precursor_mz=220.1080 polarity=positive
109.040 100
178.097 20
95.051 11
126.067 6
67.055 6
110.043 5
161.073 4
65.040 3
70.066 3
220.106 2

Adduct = [M+H-CH3OH]+
Candidate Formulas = C12H17N3O3 (-0.2 ppm), C10H19F2N3S (+0.6 ppm), C7H18ClN7O (+3.2 ppm), C9H18FN3O4 (-4.8 ppm), C11H22ClNO3 (-7.5 ppm); 8 CHNOPSFCl formulas within 10 ppm
Formula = C12H17N3O3
Fragments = 178.097 C9H12N3O+, 109.040 C5H5N2O+, 95.051 C6H7O+
Smiles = COC(=O)CC(NC(=O)c1cc(C)n[nH]1)C1CC1
Instrument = Bruker timsTOF Pro 2
Collision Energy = stepped 20/40/60 eV
Ccs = 147.3
